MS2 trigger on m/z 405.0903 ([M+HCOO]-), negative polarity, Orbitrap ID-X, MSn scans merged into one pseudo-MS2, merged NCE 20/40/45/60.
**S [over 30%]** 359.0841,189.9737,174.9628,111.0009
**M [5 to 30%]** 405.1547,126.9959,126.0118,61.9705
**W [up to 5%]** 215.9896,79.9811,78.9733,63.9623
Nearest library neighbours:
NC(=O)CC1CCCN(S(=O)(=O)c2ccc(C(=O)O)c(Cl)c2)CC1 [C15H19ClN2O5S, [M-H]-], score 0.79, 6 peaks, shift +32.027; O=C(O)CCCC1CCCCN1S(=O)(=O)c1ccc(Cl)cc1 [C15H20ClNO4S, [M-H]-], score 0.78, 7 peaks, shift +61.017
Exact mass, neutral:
360.0911
Formula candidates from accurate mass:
C18H14F2N2O4 (-0.2 ppm), C13H20N4O4S2 (-1.4 ppm), C15H21ClN2O4S (+2.9 ppm); 65 CHNOPSFCl formulas within 5 ppm
What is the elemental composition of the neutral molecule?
C15H21ClN2O4S
What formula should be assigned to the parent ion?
C16H22ClN2O6S-
Groups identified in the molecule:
amide; alcohol; sulfonamide; benzene ring; aryl chloride
What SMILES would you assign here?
CC(NS(=O)(=O)c1ccc(Cl)cc1)C(=O)NCC1(O)CCCC1
